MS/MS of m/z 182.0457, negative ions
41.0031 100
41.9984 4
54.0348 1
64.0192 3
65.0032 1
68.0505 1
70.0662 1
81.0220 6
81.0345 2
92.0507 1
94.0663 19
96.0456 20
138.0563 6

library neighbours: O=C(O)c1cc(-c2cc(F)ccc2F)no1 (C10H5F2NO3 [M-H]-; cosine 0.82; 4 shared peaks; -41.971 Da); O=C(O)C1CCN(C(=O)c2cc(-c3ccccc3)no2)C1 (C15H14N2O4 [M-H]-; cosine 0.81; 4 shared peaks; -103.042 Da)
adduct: [M-H]-
candidate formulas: C6H11F2NOS (+0.2 ppm), C8H9NO4 (-1.0 ppm)
formula: C8H9NO4
neutral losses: CO2 (carbon dioxide) to 138.0563
smiles: Cc1cc(O)cc(=O)n1CC(=O)O
instrument: Orbitrap ID-X
collision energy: 60% (normalized)
